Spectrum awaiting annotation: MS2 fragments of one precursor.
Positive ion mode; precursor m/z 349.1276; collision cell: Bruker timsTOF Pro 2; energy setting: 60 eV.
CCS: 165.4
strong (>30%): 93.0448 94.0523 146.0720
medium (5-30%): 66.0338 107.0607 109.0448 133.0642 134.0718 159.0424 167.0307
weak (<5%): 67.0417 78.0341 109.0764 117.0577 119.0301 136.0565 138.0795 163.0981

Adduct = [M+H]+
Formula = C17H15F3N4O
Groups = amide, benzene ring, pyridine, trifluoromethyl
Smiles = O=C(Cc1cccc(C(F)(F)F)c1)NCCc1nnc2ccccn12
Name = N-(2-{[1,2,4]triazolo[4,3-a]pyridin-3-yl}ethyl)-2-[3-(trifluoromethyl)phenyl]acetamide
